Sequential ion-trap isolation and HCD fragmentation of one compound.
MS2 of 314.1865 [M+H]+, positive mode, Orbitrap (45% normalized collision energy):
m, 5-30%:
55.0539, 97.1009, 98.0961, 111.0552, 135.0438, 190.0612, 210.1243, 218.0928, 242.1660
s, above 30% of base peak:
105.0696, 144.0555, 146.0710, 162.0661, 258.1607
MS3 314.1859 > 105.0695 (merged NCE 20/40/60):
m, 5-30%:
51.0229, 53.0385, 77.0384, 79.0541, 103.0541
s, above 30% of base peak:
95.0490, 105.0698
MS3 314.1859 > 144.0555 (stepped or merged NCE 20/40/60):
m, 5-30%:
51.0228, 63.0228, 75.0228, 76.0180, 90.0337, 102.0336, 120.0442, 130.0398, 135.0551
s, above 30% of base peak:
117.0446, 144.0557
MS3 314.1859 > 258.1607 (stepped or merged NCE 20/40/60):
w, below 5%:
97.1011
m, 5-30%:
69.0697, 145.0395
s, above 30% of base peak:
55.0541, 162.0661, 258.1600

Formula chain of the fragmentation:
C18H24N3O2+ -(C10H15N3O2)-> C8H9+
C18H24N3O2+ -(C10H18O2)-> C8H6N3+
C18H24N3O2+ -(C3H4O)-> C15H20N3O+
{"formula": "C18H23N3O2", "smiles": "CCOc1ncccc1CN(C)C(=O)NCCc1ccccc1", "name": "3-[(2-ETHOXYPYRIDIN-3-YL)METHYL]-3-METHYL-1-(2-PHENYLETHYL)UREA"}
